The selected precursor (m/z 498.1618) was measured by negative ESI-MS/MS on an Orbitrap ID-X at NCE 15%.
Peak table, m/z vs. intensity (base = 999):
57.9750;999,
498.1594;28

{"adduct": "[M-H]-", "formula": "C24H26FN5O4S", "class": "Anilides", "groups": "amide; tertiary amine; benzene ring; morpholine; aryl fluoride", "name": "N-(2-FLUOROPHENYL)-5-[(4-{[3-(MORPHOLIN-4-YL)PROPYL]CARBAMOYL}PHENOXY)METHYL]-1,3,4-THIADIAZOLE-2-CARBOXAMIDE", "smiles": "O=C(NCCCN1CCOCC1)c1ccc(OCc2nnc(C(=O)Nc3ccccc3F)s2)cc1"}
